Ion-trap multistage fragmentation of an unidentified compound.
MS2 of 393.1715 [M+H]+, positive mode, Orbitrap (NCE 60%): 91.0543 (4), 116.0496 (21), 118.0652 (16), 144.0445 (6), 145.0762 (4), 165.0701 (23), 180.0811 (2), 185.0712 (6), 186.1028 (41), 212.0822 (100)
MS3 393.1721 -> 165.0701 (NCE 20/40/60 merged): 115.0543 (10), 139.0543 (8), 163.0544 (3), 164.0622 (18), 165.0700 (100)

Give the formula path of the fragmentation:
C25H21N4O+ -(C12H12N4O)-> C13H9+
What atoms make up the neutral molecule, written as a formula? C25H20N4O. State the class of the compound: Fluorenes. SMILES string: c1(NC(=O)NC2c3ccccc3-c3ccccc32)cnc(C)nc1-c1ccccc1. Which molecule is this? TrkA-IN-1.
